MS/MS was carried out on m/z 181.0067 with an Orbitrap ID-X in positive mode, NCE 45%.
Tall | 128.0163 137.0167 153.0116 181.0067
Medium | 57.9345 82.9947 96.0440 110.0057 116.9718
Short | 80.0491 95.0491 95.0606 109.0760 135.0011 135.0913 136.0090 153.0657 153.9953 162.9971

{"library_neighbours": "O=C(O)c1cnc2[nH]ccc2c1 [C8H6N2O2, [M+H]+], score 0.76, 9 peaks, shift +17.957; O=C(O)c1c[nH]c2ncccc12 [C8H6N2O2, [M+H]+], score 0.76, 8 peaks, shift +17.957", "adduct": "[M+H]+", "candidate_formulas": "C7H4N2O2S (+0.4 ppm), C7HF5 (-2.3 ppm), C6H6ClFO3 (+2.6 ppm), C5H6FO4P (+3.6 ppm)", "formula": "C7H4N2O2S", "groups": "carboxylic acid; pyridine; thiazole", "smiles": "O=C(O)c1ccnc2ncsc12"}
